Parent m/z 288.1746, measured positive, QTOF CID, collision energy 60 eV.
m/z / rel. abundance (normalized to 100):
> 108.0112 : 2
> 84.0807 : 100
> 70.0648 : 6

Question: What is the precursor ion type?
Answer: [M+H]+
Question: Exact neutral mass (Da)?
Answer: 287.1667
Question: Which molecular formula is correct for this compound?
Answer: C13H25N3O2S
Question: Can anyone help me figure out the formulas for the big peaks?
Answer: 84.0807 C5H10N+; 70.0648 C4H8N+
Question: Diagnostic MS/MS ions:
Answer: 84.0807 = tetrahydropyridinium (piperidine type)
Question: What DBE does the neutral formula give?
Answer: 3
Question: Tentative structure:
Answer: CC(C)CCN(CCC#N)S(=O)(=O)N1CCCCC1
